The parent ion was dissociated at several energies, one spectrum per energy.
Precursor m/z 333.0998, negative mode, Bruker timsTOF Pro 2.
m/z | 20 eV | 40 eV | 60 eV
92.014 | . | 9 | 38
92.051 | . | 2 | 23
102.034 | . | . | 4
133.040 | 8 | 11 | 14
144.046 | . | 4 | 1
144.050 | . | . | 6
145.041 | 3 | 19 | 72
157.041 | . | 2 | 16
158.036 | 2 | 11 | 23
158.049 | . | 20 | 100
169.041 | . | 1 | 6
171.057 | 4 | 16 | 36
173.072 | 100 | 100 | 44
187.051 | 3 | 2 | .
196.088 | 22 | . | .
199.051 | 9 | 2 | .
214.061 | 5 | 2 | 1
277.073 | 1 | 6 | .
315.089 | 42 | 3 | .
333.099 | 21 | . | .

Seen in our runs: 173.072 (C10H9N2O-) tops the low-energy scan, 158.049 (C9H6N2O-) tops the high-energy scan.
In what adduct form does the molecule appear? [M-H]-
Major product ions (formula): 315.089 C18H11N4O2-; 173.072 C10H9N2O-; 171.057 C10H7N2O-; 158.049 C9H6N2O-; 158.036 C8H4N3O-; 157.041 C9H5N2O-; 145.041 C8H5N2O-; 133.040 C7H5N2O-
What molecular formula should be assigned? C18H14N4O3
Any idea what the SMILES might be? c1(C(=O)NCC#C)ccccc1NC(=O)c1cc(-c2ccco2)[nH]n1
